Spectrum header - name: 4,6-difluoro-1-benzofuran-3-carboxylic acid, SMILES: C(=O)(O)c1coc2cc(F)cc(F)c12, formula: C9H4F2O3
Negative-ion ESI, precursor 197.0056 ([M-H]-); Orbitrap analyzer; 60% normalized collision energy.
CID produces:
-----
    [85.008, 52]
    [105.014, 13] (C7H2F-)
    [113.003, 100] (C8HO-)
    [133.009, 36] (C8H2FO-)
    [153.016, 18] (C8H3F2O-)
-----
